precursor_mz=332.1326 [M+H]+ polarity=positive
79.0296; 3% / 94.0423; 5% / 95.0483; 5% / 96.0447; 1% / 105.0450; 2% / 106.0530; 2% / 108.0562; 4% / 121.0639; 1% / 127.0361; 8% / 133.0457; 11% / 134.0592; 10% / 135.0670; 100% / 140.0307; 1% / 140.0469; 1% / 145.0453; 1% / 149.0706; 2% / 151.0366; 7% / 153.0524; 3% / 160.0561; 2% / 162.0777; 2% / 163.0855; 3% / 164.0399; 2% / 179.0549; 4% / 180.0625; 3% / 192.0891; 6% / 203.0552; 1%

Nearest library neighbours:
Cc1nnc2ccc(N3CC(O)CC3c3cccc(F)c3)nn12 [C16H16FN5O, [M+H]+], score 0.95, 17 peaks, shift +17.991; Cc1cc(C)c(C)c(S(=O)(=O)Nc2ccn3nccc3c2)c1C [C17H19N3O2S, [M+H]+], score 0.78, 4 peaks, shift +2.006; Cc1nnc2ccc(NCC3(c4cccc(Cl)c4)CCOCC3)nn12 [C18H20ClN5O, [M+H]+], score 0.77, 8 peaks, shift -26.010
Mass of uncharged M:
331.1245
Predicted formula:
C16H15F2N5O
Which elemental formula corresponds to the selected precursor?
C16H16F2N5O+
What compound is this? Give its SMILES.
n12nc(N3CC(O)CC3c3ccc(F)c(F)c3)ccc1nnc2C
Instrument:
Bruker timsTOF Pro 2
CE:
60 eV
CCS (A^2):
176.6
